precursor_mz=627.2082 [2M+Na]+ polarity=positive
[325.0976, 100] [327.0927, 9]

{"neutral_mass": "302.1089", "formula": "C16H18N2O2S", "instrument": "Bruker timsTOF Pro 2", "collision_energy": "60 eV", "ccs": "244.0"}
